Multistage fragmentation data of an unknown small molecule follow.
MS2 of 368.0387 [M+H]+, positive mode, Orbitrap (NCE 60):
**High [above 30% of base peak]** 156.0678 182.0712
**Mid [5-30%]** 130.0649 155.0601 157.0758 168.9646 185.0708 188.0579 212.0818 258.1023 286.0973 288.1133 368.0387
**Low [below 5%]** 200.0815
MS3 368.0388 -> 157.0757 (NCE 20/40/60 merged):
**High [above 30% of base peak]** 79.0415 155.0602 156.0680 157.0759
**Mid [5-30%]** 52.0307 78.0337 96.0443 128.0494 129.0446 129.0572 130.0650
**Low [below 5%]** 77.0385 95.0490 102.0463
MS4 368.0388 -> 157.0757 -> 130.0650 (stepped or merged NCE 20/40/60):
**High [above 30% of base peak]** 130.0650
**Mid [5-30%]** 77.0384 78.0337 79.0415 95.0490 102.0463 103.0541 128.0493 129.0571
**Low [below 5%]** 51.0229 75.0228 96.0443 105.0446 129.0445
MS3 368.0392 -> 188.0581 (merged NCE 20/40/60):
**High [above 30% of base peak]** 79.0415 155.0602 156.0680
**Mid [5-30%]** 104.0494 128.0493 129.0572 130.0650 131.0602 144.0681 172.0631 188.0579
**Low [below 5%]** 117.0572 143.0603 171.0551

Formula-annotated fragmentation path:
C18H15BrN3O+ -(C8H6BrNO)-> C10H9N2+ -(CHN)-> C9H8N+
{"formula": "C18H14BrN3O", "name": "N-[(2-BROMOPHENYL)METHYL]-[2,3'-BIPYRIDINE]-5-CARBOXAMIDE", "smiles": "c1(Br)ccccc1CNC(=O)c1ccc(-c2cccnc2)nc1"}
